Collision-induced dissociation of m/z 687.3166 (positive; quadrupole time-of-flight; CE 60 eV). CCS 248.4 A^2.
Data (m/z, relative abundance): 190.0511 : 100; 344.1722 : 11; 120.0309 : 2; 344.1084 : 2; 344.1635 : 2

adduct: [2M+H]+
formula: C18H21N3O4
fragments: 190.0511 C10H8NO3+
name: 2-methyl-8-{2-oxo-[1,3'-bipyrrolidine]-1'-carbonyl}-3,4-dihydro-2H-1,4-benzoxazin-3-one
smiles: CC1Oc2c(cccc2C(=O)N2CCC(N3CCCC3=O)C2)NC1=O
